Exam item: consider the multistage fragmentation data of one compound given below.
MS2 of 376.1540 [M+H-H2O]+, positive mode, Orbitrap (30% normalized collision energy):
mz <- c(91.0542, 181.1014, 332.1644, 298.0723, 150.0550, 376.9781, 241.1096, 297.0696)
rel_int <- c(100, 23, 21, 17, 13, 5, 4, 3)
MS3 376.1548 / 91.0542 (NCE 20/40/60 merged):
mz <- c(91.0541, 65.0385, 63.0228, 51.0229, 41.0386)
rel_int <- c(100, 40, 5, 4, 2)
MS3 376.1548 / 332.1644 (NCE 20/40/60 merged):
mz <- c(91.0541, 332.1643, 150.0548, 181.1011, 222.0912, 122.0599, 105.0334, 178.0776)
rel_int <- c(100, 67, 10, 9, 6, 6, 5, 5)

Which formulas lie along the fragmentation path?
C23H22NO4+, minus C16H15NO4 gives C7H7+
C23H22NO4+, minus CO2 gives C22H22NO2+
Suggest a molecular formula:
C23H23NO5
Compound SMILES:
NC(C(=O)O)C(O)c1ccc(OCc2ccccc2)c(OCc2ccccc2)c1
Give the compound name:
2-amino-3-[3,4-bis(phenylmethoxy)phenyl]-3-hydroxypropanoic acid
